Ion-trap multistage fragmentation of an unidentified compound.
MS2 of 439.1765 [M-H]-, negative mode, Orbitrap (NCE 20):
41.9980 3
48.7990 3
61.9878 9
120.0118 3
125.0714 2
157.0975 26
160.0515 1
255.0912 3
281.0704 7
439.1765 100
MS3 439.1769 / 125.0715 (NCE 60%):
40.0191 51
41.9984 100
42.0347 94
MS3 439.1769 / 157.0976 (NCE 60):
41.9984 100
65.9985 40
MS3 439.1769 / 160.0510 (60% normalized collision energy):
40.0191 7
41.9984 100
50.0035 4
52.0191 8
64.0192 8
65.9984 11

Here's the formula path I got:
C18H27N6O5S-, minus C12H18N4O4S gives C6H9N2O-
C18H27N6O5S-, minus C11H14N4O3S gives C7H13N2O2-
FORMULA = C18H28N6O5S
SMILES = COCCN1CCN(C(=O)Nc2ccc(N3CCN(S(C)(=O)=O)CC3)nc2)CC1=O
